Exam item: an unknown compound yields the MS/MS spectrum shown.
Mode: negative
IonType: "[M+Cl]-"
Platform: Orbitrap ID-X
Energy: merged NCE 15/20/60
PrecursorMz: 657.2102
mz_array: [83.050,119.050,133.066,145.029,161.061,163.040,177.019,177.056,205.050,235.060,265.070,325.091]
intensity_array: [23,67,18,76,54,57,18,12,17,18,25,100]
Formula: C34H38O11. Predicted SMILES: O1C(COC(=O)C=Cc2ccc(O)cc2)C(O)C(O)C(O)C1OC(CCc1ccc(O)cc1)CC(=O)CCc1ccc(O)cc1.
